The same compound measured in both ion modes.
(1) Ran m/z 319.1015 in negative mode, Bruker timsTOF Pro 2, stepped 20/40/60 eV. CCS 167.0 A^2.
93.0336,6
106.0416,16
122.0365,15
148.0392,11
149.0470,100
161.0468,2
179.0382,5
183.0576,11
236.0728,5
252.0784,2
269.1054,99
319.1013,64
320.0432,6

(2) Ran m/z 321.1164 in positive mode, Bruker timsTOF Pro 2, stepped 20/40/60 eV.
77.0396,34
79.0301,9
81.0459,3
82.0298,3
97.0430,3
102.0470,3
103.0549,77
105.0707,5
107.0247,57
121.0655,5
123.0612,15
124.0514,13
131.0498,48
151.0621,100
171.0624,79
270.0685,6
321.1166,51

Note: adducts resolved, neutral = 320.1088 from 319.1015 as [M-H]-; 320.1091 from 321.1164 as [M+H]+.
1. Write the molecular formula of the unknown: C15H14F2N4O2
2. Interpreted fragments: from the [M+H]+ precursor, 270.0685 C14H9FN3O2+, 171.0624 C9H9F2O+, 97.0430 C6H6F+
3. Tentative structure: Cc1noc2ncnc(NC(C)c3ccccc3OC(F)F)c12
